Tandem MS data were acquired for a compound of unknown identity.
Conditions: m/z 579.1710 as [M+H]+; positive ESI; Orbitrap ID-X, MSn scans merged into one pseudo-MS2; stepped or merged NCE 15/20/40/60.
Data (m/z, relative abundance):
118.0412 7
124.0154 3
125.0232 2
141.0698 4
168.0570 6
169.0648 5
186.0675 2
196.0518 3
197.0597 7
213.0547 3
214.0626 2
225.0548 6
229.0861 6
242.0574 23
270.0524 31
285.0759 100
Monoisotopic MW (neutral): 578.1636
How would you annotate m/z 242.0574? C14H10O4+
Write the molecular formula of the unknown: C27H30O14
Give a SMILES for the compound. COc1cc2c(=O)c(-c3ccc(O)cc3)coc2cc1OC1OC(COC2OCC(O)C(O)C2O)C(O)C(O)C1O
Can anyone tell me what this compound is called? 6''-O-xylosyl-glycitin
